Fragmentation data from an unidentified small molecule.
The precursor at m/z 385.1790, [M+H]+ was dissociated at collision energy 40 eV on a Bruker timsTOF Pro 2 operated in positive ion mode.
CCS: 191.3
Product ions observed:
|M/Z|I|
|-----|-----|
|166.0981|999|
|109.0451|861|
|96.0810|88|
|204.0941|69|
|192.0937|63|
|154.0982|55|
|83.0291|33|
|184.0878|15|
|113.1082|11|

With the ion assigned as [M+H]+, the free molecule has mass 385.1790 - 1.0073 = 384.1717.
Candidates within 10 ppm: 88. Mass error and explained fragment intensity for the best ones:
C16H22F2N6O3 -1.1 ppm, 100%
C10H23F2N10O2P +1.6 ppm, 100%
C19H21FN6O2 +1.9 ppm, 100%
C17H26FN4O3P -2.4 ppm, 100%
C18H26ClFN4O2 -2.9 ppm, 100%
Tied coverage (C19H21FN6O2 / C16H22F2N6O3). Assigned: C19H21FN6O2 | +1.9 ppm | RDBE 12
My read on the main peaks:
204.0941 C11H11FN3+, loss of C8H11N3O2
192.0937 C10H11FN3+, loss of C9H11N3O2
166.0981 C8H12N3O+, loss of C11H10FN3O
109.0451 C7H6F+, loss of C12H16N6O2; fluorobenzyl
Fragment-to-structure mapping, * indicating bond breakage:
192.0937 *Nc1ccnn1Cc1ccccc1F
166.0981 *Cn1nc2n(c1=O)CCCCC2
109.0451 *Cc1ccccc1F
We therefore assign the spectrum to O=C(Cn1nc2n(c1=O)CCCCC2)Nc1ccnn1Cc1ccccc1F, a compound of formula C19H21FN6O2.
Alternative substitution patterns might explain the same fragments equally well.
